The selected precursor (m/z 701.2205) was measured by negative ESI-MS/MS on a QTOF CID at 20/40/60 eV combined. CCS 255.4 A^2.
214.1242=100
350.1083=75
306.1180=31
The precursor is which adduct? [2M-H]-
Determine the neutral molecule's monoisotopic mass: 351.1140
What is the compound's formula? C17H21NO5S
Main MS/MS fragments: 306.1180 C16H20NO3S-; 214.1242 C14H16NO-
Give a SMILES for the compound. C1(C(=O)O)CS(=O)(=O)CCN1C(=O)CC1CC(c2ccccc2)C1
